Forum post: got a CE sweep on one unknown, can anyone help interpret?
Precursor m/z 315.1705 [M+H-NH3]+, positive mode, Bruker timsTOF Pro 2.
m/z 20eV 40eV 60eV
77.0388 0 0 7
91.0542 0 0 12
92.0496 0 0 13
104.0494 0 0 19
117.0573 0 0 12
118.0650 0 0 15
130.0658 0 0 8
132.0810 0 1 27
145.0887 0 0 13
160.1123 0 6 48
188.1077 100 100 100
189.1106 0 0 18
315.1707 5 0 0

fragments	188.1077 C12H14NO+; 160.1123 C11H14N+; 145.0887 C10H11N+; 132.0810 C9H10N+; 118.0650 C8H8N+; 117.0573 C8H7N+; 104.0494 C7H6N+; 92.0496 C6H6N+
formula	C18H25N3O3
smiles	COC1CC(C(N)=O)N(C(=O)c2ccc(N3CCCCC3)cc2)C1
